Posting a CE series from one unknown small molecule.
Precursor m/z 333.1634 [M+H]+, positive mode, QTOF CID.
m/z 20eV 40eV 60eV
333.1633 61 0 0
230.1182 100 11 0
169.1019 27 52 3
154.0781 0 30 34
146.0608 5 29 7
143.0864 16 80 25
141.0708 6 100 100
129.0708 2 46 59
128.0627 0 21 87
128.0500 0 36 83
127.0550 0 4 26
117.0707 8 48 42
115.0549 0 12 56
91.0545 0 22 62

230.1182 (C14H16NO2+) rules the low-energy spectrum, and 141.0708 (C11H9+) rules the high-energy one.
Fragment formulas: 230.1182 C14H16NO2+; 169.1019 C13H13+; 154.0781 C12H10+; 146.0608 C9H8NO+; 143.0864 C11H11+; 141.0708 C11H9+; 129.0708 C10H9+; 128.0627 C10H8+. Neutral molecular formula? C18H24N2O2S. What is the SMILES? O=C(NC1CCSC1)N1CC(c2ccccc2)C2COCCC21. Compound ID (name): 3-phenyl-N-(thiolan-3-yl)-octahydropyrano[4,3-b]pyrrole-1-carboxamide.
